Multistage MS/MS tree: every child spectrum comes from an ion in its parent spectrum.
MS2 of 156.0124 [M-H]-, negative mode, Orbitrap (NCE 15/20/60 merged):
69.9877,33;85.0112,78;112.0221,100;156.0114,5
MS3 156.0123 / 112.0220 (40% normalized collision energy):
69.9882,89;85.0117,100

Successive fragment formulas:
C6H6NO2S-, minus CO2 gives C5H6NS-
- Formula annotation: C6H7NO2S
- Structure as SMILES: CCc1ncsc1C(=O)O
